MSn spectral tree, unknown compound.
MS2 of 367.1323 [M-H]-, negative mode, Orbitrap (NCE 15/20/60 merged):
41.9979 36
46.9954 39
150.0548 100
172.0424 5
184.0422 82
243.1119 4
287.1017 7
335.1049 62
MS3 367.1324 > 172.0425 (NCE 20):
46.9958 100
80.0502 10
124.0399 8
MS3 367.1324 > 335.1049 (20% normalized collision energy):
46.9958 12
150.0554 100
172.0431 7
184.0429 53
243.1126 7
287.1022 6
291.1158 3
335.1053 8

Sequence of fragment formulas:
C17H23N2O5S- -(C10H13NO3)-> C7H10NO2S-
C17H23N2O5S- -(CH4O)-> C16H19N2O4S-
Q: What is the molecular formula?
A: C17H24N2O5S
Q: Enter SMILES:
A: COC(=O)C(CCSC)NC(=O)CCNC(=O)c1cccc(OC)c1
